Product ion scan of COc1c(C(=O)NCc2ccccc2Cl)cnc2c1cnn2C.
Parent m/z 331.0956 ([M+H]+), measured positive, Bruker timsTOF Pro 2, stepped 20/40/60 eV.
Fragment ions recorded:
S [over 30%]: 125.016, 331.097. M [5 to 30%]: 149.059, 164.083, 180.078. W [up to 5%]: 89.039, 99.000, 120.056, 132.056, 162.067, 175.063, 176.048, 190.062, 192.078.
CCS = 177.3
